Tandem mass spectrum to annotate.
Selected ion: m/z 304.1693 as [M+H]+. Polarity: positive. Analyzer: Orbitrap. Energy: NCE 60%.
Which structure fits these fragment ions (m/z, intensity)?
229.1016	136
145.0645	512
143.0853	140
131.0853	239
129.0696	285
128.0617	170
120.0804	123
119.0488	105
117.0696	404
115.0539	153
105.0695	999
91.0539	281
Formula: C21H21NO
Groups: ketone, secondary amine, benzene ring
Smiles: c1cc(C=C2CNCC(=Cc3ccc(C)cc3)C2=O)ccc1C
Name: Ubiquitin Isopeptidase Inhibitor II, F6
